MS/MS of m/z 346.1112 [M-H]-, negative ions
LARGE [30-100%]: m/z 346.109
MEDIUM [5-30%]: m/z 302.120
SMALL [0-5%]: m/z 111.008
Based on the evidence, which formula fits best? C18H21NO4S
Composition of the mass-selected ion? C18H20NO4S-
Neutral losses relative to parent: CO2 (carbon dioxide) to 302.120
Functional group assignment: carboxylic acid, amide, furan, thiophene
Propose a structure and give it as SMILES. CC(C)(C)C1CCc2c(sc(NC(=O)c3ccco3)c2C(=O)O)C1
What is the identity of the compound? CaCCinh-A01
Instrument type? Orbitrap ID-X
Collision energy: NCE 20
